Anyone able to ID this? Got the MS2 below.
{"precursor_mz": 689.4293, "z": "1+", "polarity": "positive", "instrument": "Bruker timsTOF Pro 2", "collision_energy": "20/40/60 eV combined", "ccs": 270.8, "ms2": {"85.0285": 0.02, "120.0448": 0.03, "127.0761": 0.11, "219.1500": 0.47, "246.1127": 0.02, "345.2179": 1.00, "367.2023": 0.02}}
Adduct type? [2M+H]+. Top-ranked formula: C20H28N2O3. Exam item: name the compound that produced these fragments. N-[4-(azepane-1-carbonyl)phenyl]-3-(oxolan-2-yl)propanamide. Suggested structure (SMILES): O=C(CCC1CCCO1)Nc1ccc(C(=O)N2CCCCCC2)cc1.
